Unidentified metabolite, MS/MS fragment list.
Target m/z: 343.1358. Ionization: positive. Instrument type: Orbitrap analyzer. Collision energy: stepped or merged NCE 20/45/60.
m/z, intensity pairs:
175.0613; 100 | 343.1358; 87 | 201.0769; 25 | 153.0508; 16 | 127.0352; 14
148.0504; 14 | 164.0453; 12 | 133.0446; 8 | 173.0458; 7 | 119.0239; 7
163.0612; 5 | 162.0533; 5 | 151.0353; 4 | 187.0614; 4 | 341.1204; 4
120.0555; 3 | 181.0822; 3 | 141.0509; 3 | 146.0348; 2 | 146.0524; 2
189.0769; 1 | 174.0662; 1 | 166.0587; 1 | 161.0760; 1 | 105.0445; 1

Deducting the [M+H]+ adduct from the precursor gives 343.1358 - 1.0073 = 342.1285 Da.
My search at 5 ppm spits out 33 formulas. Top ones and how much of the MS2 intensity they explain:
C18H16F2N4O -2.0 ppm, 95%
C13H19FN6O2S +3.2 ppm, 81%
C13H14N10O2 -4.7 ppm, 90%
The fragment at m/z 133.0446 argues against C13H14N10O2, since only C18H16F2N4O gives a fit, namely C9H6F+.
The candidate C18H16F2N4O wins on explained fragment intensity; error -2.0 ppm, RDBE 12.
Interpretation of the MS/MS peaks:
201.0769 C10H9N4O+, loss of C8H8F2
175.0613 C8H7N4O+, loss of C10H10F2
153.0508 C9H7F2+, loss of C9H10N4O
148.0504 C7H6N3O+, loss of C11H11F2N
127.0352 C7H5F2+, loss of C11H12N4O
Compound: O=c1[nH]cnc2c(N3CCC(c4ccc(F)c(F)c4)CC3)nccc12; Formula: C18H16F2N4O
